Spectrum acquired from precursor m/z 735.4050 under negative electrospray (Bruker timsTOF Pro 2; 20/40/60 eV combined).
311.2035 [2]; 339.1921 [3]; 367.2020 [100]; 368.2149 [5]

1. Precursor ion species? [2M-H]-
2. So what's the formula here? C18H24N8O
3. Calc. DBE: 11
4. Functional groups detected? amide; tertiary amine; pyridine; piperidine; pyrazole
5. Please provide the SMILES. C1CCC(CN(C)C(=O)c2cnc3[nH]nnc3c2)C(c2cnn(C)c2)N1C
